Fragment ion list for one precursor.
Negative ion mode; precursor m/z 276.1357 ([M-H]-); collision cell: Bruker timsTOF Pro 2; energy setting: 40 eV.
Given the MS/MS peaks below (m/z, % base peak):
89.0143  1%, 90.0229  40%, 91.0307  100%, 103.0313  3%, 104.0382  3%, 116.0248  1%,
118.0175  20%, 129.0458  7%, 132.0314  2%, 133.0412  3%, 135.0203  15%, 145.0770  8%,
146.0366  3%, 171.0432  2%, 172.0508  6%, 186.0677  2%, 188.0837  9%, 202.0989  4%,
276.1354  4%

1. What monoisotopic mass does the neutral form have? 277.1426
2. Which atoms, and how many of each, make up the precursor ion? C14H18N3O3-
3. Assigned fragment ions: 118.0175 C6H2N2O-; 91.0307 C5H3N2-; 90.0229 C5H2N2-
4. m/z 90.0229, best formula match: C5H2N2-
5. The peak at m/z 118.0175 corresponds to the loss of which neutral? C8H16NO2
6. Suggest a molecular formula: C14H19N3O3
7. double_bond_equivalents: 7
8. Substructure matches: amide; methoxy; nitrile; morpholine
9. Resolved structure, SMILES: COCC1CN(C(=O)c2cc(C#N)c[nH]2)CC(C)(C)O1
